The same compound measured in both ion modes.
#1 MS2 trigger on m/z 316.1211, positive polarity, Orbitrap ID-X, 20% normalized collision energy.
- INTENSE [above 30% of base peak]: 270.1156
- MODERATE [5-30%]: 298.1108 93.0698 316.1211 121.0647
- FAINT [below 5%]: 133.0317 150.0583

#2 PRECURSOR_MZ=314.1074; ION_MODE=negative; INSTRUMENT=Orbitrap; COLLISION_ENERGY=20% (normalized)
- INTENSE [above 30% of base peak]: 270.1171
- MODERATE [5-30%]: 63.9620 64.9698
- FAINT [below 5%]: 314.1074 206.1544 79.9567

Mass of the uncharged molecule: 315.1138 from 316.1211 as [M+H]+; 315.1147 from 314.1074 as [M-H]-.
Question: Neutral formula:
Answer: C14H21NO5S
Question: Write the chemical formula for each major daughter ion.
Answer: from the [M-H]- precursor, 270.1171 C13H20NO3S-, 64.9698 HO2S-, 63.9620 O2S-
Question: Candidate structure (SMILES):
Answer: O=C(O)C1(C(=O)NCC2CCS(=O)(=O)C2)CC2(CCC2)C1
